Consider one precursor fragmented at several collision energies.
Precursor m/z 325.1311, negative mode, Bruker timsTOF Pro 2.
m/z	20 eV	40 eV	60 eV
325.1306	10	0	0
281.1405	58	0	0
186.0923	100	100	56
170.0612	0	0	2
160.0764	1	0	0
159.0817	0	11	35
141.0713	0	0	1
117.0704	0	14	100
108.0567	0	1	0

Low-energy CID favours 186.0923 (C12H12NO-), whereas high-energy CID favours 117.0704 (C9H9-).
ADDUCT	[M-H]-
FRAGMENTS	281.1405 C16H17N4O-; 186.0923 C12H12NO-; 159.0817 C11H11O-; 117.0704 C9H9-
FORMULA	C17H18N4O3
SMILES	Cc1nnc2n1CC(C(=O)O)N(C(=O)c1cccc3c1CCC3)C2
NAME	7-(2,3-dihydro-1H-indene-4-carbonyl)-3-methyl-5H,6H,7H,8H-[1,2,4]triazolo[4,3-a]pyrazine-6-carboxylic acid
